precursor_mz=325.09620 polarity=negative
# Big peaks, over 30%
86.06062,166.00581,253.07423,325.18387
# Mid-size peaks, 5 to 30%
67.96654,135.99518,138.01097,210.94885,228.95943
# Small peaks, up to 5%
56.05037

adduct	[M-H]-
neutral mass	326.1033
formula	C15H19ClN2O4
fragments	253.07423 C12H14ClN2O2-; 166.00581 C8H5ClNO-; 86.06062 C4H8NO-
instrument	Orbitrap ID-X
collision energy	30% (normalized)
